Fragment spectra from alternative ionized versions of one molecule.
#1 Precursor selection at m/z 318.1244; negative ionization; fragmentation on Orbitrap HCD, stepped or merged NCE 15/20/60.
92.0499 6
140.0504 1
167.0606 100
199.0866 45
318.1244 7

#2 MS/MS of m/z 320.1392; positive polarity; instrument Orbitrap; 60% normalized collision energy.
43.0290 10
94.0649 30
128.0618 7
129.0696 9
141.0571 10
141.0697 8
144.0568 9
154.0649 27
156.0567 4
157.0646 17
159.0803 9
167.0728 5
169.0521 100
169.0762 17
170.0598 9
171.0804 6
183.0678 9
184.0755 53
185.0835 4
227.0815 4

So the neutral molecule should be 319.1317 from 318.1244 as [M-H]-; 319.1319 from 320.1392 as [M+H]+.
- Formula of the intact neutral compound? C19H17N3O2
- Main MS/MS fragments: from the [M-H]- precursor, 199.0866 C12H11N2O-; 167.0606 C11H7N2-; 92.0499 C6H6N-
- What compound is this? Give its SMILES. c1(OC)ccc2ccccc2c1C=NNC(=O)Nc1ccccc1
